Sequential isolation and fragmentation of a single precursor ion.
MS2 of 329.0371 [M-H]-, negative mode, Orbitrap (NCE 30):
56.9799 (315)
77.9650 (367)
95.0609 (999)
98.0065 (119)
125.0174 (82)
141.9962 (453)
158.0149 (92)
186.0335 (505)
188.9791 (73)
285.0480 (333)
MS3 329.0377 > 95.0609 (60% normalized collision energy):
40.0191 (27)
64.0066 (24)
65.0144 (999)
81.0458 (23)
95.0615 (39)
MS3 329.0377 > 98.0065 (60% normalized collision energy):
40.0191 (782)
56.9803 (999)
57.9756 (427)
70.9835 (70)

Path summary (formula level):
C11H13N4O4S2- -(C6H6N2O4S2)-> C5H7N2-
C11H13N4O4S2- -(C7H9N3O4S)-> C4H4NS-
Formula	C11H14N4O4S2
Smiles	Cc1n[nH]c(C)c1S(=O)(=O)NCCc1nc(C(=O)O)cs1
